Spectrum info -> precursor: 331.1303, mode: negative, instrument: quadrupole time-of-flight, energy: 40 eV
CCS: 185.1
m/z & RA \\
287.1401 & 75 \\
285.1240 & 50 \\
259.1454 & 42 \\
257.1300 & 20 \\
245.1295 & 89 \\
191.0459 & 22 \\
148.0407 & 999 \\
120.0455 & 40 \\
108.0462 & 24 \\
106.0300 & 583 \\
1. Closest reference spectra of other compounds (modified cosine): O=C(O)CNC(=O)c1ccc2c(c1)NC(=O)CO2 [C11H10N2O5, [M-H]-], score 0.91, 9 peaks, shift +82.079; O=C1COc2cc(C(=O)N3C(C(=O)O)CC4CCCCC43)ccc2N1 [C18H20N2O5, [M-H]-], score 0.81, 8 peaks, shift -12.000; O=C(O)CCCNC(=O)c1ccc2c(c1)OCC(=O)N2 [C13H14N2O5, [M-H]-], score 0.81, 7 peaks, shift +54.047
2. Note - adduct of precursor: [M-H]-
3. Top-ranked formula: C17H20N2O5
4. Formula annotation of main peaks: 245.1295 C14H17N2O2-; 148.0407 C8H6NO2-; 106.0300 C6H4NO-
5. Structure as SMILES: CC1CCC(NC(=O)c2ccc3c(c2)NC(=O)CO3)(C(=O)O)CC1
